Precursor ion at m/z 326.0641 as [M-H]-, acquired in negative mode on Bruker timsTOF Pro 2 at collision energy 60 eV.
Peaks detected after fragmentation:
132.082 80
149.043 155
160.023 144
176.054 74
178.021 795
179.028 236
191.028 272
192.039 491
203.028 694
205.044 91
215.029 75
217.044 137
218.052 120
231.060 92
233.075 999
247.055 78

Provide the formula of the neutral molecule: C13H17N3O3S2. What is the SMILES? CNS(=O)(=O)Cc1nc2sc3c(c2c(=O)[nH]1)CCCCC3. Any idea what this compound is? N-methyl-1-{3-oxo-8-thia-4,6-diazatricyclo[7.5.0.0,2,7]tetradeca-1(9),2(7),5-trien-5-yl}methanesulfonamide.
